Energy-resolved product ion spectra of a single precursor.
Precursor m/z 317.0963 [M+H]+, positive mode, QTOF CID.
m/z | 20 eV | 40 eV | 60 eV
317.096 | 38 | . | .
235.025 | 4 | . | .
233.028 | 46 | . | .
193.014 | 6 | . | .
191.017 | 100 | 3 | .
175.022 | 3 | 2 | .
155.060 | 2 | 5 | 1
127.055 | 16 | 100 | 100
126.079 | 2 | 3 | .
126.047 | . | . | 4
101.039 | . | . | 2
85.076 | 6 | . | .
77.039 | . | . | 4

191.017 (C10H7O2S+) is most intense at low collision energy but is overtaken by 127.055 (C10H7+) at high collision energy.
Identify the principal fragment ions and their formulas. 191.017 C10H7O2S+; 127.055 C10H7+
What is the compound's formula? C16H16N2O3S
2D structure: c1(C(C)C)noc(CS(=O)(=O)c2ccc3ccccc3c2)n1
